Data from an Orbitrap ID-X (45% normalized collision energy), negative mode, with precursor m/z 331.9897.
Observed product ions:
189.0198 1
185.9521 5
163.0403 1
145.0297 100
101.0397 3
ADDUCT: [M-H]-
FORMULA: C16H9Cl2NO3
SMILES: O=C(Nc1cc(Cl)cc(Cl)c1)c1cc(=O)c2ccccc2o1
